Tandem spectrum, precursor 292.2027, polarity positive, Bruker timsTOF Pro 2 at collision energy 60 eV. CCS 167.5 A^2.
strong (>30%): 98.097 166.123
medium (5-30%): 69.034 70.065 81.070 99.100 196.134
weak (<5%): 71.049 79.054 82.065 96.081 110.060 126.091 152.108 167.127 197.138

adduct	[M+H]+
neutral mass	291.1947
precursor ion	C16H26N3O2+
fragments	196.134 C11H18NO2+; 166.123 C10H16NO+; 98.097 C6H12N+
formula	C16H25N3O2
rdbe	6
groups	amide, piperidine, pyrazole
smiles	Cc1cc(C)n(CC2CCCCN2C(=O)C2CCOC2)n1
